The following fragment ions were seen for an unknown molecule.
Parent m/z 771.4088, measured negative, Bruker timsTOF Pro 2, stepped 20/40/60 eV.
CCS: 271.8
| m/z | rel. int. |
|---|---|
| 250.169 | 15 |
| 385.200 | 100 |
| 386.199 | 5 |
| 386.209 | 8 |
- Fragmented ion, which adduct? [2M-H]-
- Can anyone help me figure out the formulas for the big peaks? 385.200 C19H25N6O3-; 250.169 C12H20N5O-
- Identify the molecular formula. C19H26N6O3
- Total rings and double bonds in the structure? 10
- Groups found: amide; tertiary amine; pyridine; pyrrolidine; pyrimidine
- Structure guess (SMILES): Cc1ccnc(O)c1C(=O)N1CCC(N(C)Cc2cc(=O)[nH]c(N(C)C)n2)C1
